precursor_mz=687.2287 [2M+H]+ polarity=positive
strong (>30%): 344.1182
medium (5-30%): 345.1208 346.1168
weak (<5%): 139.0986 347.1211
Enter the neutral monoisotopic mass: 343.1103
Candidate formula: C16H17N5O2S
What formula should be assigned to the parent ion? C32H35N10O4S2+
Top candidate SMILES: Cc1oc(-c2ccsc2)nc1CC(=O)N1CCn2c(C)nnc2C1
Which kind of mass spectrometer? Bruker timsTOF Pro 2
Which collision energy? 40 eV
Collision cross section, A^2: 245.3
